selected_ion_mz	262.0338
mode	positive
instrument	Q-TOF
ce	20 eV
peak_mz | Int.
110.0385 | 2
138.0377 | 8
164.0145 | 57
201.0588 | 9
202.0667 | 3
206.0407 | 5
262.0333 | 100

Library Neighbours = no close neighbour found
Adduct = [M+H-CH3OH]+
Candidate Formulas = C14H12FNO3S (+1.9 ppm), C12H14F3NS2 (+2.6 ppm), C8H17ClFNO5S (+9.3 ppm); 49 CHNOPSFCl formulas within 10 ppm
Formula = C14H12FNO3S
Fragments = 164.0145 C8H3FNO2+
Smiles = COC(=O)c1ccc(F)c(NC(=O)Cc2cccs2)c1
